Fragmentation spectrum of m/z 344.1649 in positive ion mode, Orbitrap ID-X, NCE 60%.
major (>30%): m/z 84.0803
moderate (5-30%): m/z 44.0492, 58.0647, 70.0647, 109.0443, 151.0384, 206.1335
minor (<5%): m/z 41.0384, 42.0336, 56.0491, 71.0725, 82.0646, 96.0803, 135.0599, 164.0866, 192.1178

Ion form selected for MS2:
[M+H]+
Ion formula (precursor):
C20H23FNO3+
The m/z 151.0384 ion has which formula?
C8H7O3+
Do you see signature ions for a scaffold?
109.0443 = fluorobenzyl, 84.0803 = tetrahydropyridinium (piperidine type)
Identify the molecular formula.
C20H22FNO3
Compound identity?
N-Methylparoxetine
Can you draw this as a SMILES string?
Fc1ccc(C2CCN(C)CC2COc2ccc3c(c2)OCO3)cc1
